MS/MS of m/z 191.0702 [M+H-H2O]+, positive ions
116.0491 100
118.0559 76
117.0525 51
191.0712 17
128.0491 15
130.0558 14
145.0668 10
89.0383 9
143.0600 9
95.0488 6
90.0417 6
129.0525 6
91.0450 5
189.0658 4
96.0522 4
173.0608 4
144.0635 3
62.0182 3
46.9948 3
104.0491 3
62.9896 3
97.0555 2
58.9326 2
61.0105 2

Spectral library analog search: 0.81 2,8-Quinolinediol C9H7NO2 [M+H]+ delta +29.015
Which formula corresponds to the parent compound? C11H12O4
Structure, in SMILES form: COc1cccc2c1CC(C(=O)O)CO2
MS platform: Orbitrap ID-X
Which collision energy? NCE 60%
